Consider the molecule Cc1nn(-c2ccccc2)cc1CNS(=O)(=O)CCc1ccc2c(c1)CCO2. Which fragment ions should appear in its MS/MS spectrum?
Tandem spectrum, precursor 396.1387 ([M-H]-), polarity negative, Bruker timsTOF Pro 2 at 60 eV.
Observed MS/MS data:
**30-100%** 145.077 [C9H9N2-] 157.076 [C10H9N2-]
**5-30%** 116.050 128.050 63.963 [O2S-] 214.043 [C11H8N3S-] 143.061 [C9H7N2-] 184.088 [C11H10N3-]
**0-5%** 64.972 [HO2S-] 141.046 [C9H5N2-]
